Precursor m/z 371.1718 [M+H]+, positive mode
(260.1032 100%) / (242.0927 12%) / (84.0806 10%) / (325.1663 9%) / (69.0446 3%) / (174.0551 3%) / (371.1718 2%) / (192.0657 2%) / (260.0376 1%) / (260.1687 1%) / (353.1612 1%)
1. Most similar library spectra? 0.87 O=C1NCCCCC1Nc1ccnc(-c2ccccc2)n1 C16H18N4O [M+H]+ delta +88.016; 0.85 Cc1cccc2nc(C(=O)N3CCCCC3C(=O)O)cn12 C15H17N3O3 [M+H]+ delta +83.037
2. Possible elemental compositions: C12H28ClN6O3P (-1.0 ppm), C19H22N4O4 (+1.1 ppm), C11H23F5N4O4 (+1.6 ppm), C16H26ClF3N2O2 (+2.8 ppm); 35 CHNOPSFCl formulas within 5 ppm
3. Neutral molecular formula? C19H22N4O4
4. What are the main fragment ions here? 325.1663 C18H21N4O2+; 242.0927 C13H12N3O2+; 84.0806 C5H10N+; 69.0446 C3H5N2+
5. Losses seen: CH2O2 (formic acid (or H2O + CO)) to 325.1663
6. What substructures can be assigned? carboxylic acid; amide; benzene ring; piperidine; imidazole
7. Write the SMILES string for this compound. O=C(CCn1ccnc1)Nc1cccc(C(=O)N2CCCCC2C(=O)O)c1
8. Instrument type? Orbitrap ID-X
9. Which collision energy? 30% (normalized)
